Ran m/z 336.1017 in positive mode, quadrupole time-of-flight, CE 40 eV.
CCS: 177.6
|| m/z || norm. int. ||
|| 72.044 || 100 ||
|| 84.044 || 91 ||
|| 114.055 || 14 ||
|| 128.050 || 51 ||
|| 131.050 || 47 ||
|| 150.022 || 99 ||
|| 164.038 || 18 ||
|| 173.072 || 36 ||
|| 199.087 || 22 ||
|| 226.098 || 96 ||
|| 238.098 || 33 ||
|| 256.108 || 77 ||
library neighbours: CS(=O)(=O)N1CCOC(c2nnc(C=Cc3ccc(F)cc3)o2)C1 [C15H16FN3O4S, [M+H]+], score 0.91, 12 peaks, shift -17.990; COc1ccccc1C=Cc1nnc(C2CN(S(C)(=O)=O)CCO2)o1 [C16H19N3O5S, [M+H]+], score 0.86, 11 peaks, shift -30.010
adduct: [M+H]+
candidate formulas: C15H23ClFNS2 (-0.1 ppm), C15H17N3O4S (+1.3 ppm), C12H18FN3O5S (-2.1 ppm), C11H16F2N5O3P (-4.4 ppm); 75 CHNOPSFCl formulas within 10 ppm
formula: C15H17N3O4S
smiles: n1nc(C2CN(S(C)(=O)=O)CCO2)oc1C=Cc1ccccc1
